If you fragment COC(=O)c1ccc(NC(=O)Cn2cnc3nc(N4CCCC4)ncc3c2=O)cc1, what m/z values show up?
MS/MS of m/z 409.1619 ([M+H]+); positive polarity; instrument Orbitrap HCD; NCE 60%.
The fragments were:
m/z|INTENSITY|Annotation
120.0438|3.9|C7H6NO+
133.0516|2.5|
149.0452|2.5|C6H5N4O+
164.0560|3.3|
164.0701|8.4|C9H10NO2+
173.0816|4.1|
176.0561|21.9|C7H6N5O+
176.0813|16.2|
191.0920|6.9|
200.0923|2.2|
202.1081|4.5|C10H12N5+
203.0920|16.5|
216.0874|4.8|C10H10N5O+
218.1030|100.0|C10H12N5O+
230.1029|32.2|C11H12N5O+
